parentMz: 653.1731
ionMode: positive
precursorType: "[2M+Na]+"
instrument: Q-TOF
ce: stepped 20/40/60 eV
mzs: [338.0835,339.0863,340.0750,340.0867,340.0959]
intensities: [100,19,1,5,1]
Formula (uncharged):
C17H17NO3S
